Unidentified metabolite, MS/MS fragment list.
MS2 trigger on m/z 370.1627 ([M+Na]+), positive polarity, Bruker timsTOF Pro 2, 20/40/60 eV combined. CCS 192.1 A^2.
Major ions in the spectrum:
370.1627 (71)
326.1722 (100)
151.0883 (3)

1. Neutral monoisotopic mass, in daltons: 347.1733
2. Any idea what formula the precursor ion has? C19H25NNaO5+
3. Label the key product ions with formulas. 326.1722 C18H25NNaO3+
4. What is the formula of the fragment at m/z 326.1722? C18H25NNaO3+
5. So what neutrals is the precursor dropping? CO2 (carbon dioxide) to 326.1722
6. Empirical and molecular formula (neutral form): C19H25NO5
7. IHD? 8
8. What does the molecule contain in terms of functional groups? carboxylic acid, lactam, benzene ring
9. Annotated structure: CC(C)(C)CN1C(=O)CCC(C(=O)O)C1c1cccc2c1OCCO2
